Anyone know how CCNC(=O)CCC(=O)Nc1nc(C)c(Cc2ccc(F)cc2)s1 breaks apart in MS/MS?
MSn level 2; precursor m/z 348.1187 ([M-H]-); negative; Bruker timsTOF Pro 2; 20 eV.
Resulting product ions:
**faint (up to 5%)** 348.1182 [C17H19FN3O2S-]
**moderate (5 to 30%)** 112.0103 [C4H4N2S-]; 194.0440 [C10H9FNS-]
**intense (over 30%)** 221.0549 [C11H10FN2S-]
